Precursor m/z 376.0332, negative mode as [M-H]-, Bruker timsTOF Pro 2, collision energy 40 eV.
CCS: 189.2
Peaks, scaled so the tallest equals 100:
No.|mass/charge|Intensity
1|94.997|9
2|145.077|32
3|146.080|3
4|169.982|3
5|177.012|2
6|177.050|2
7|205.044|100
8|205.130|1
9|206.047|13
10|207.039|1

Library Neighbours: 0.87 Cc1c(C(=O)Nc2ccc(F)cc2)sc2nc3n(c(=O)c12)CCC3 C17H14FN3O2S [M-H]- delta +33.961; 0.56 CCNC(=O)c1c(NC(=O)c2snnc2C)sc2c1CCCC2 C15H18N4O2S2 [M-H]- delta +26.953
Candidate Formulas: C17H13ClFN3O2S (+1.0 ppm), C13H11F3N3O5P (+4.3 ppm), C10H7F4N9OS (-6.8 ppm), C10H13ClF4N5O2P (-7.1 ppm); 170 CHNOPSFCl formulas within 10 ppm
Formula: C17H13ClFN3O2S
Smiles: c1(NC(=O)c2sc3nc4n(c(=O)c3c2C)CCC4)ccc(F)c(Cl)c1
